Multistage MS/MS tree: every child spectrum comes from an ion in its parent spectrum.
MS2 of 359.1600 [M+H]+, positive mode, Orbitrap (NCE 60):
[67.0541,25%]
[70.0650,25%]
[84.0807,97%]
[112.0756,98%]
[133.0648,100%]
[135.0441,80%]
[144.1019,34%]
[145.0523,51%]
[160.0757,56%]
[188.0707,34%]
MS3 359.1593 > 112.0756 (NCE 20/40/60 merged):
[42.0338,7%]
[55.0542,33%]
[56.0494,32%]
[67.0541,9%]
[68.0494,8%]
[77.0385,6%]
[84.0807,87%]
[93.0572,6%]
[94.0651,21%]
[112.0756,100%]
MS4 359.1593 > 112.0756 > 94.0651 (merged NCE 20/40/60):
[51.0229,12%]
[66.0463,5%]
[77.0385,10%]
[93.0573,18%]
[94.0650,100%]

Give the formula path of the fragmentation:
C19H23N2O5+ -(C13H13NO4)-> C6H10NO+ -(H2O)-> C6H8N+
1. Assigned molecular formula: C19H22N2O5
2. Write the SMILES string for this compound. COC(=O)C1CCN(C(=O)Cc2cc(-c3ccc(OC)cc3)on2)CC1
3. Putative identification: Methyl 1-(2-(5-(4-methoxyphenyl)isoxazol-3-yl)acetyl)piperidine-4-carboxylate
